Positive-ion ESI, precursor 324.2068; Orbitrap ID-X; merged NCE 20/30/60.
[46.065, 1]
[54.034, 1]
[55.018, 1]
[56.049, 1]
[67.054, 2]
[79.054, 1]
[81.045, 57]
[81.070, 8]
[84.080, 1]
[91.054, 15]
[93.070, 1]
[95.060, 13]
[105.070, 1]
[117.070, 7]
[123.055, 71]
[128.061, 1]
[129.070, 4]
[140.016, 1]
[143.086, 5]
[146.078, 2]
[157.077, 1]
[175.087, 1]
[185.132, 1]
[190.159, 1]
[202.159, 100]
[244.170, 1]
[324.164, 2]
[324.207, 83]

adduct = [M+H]+
neutral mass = 323.1998
formula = C20H25N3O
fragments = 202.159 C14H20N+, 123.055 C6H7N2O+, 95.060 C5H7N2+, 91.054 C7H7+, 81.045 C4H5N2+
smiles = O=C(CCc1ncc[nH]1)N1C2CCC1CC(Cc1ccccc1)C2
